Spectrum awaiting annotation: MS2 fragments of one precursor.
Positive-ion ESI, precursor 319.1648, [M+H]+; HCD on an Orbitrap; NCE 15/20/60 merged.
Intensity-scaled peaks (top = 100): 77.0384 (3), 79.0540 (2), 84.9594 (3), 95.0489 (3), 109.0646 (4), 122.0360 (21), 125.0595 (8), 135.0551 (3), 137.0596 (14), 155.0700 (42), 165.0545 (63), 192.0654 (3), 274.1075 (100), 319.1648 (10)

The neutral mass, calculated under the [M+H]+ assumption, is 319.1648 - 1.0073 = 318.1575 Da.
Candidates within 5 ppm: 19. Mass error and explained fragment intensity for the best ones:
C15H24F2N2OS -0.7 ppm, 83%
C17H22N2O4 -1.4 ppm, 99%
C12H25F3N2O2S -4.3 ppm, 77%
Anyone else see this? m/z 122.0360 fits C7H6O2+ from C17H22N2O4 but nothing from C15H24F2N2OS.
Most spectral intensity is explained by C17H22N2O4; it sits at -1.4 ppm with RDBE 8.
Fragment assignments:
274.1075 C15H16NO4+, loss of dimethylamine or ethylamine (C2H7N)
192.0654 C10H10NO3+, loss of C7H13NO
165.0545 C9H9O3+, loss of C8H14N2O
137.0596 C8H9O2+, loss of C9H14N2O2
125.0595 C7H9O2+, loss of C10H14N2O2
122.0360 C7H6O2+, loss of C10H17N2O2
109.0646 C7H9O+, loss of C10H14N2O3
The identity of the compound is COc1cc(OC)cc(C(=O)NCC(c2ccco2)N(C)C)c1, formula C17H22N2O4.
